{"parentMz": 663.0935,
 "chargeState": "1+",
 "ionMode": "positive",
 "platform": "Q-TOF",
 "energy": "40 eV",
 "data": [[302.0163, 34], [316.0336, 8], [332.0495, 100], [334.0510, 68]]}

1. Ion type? [2M+H]+
2. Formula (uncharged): C13H18BrNO4
3. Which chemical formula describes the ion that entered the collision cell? C26H37Br2N2O8+
